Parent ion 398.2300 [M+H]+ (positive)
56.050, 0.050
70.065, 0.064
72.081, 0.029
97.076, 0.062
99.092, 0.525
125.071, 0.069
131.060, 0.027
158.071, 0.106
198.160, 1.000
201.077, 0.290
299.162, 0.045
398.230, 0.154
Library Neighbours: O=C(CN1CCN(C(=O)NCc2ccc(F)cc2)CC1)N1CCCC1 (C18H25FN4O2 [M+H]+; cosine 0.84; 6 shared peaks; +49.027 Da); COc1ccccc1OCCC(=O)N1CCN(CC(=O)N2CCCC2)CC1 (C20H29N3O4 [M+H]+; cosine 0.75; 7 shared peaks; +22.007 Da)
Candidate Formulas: C20H27N7O2 (+0.3 ppm), C18H36ClNO6 (-1.0 ppm), C12H31N9O4S (+1.9 ppm), C25H29F2NO (+2.5 ppm), C19H40ClNOS2 (-3.2 ppm); 26 CHNOPSFCl formulas within 5 ppm
Formula: C20H27N7O2
Fragments: 201.077 C10H9N4O+, 198.160 C10H20N3O+, 99.092 C5H11N2+
Diagnostic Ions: 70.065 = pyrrolinium (proline/pyrrolidine immonium)
Smiles: C(C(=O)N1CCCC1)N1CCN(C(=O)NCc2cccnc2-n2ccnc2)CC1
Instrument: Orbitrap ID-X
Collision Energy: NCE 20/30/60 merged
